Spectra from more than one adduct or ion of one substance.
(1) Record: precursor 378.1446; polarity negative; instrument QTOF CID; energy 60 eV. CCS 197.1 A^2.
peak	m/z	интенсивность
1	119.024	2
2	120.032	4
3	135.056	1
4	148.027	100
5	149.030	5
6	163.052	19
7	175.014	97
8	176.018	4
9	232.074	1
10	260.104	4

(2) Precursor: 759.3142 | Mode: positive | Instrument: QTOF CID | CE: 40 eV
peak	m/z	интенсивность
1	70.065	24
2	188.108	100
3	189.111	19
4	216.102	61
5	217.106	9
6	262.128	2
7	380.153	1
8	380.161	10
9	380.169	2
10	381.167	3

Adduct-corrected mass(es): 379.1519 from 378.1446 as [M-H]-; 379.1535 from 759.3142 as [2M+H]+.
- Composition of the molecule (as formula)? C21H21N3O4
- Fragment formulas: from the [M-H]- precursor, 260.104 C13H14N3O3-, 175.014 C8H3N2O3-, 163.052 C8H7N2O2-, 148.027 C7H4N2O2-
- 2D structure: Cn1c(=O)oc2cc(NC(=O)C3CCCN3C(=O)Cc3ccccc3)ccc21
- Name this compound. N-(3-methyl-2-oxo-2,3-dihydro-1,3-benzoxazol-6-yl)-1-(2-phenylacetyl)pyrrolidine-2-carboxamide
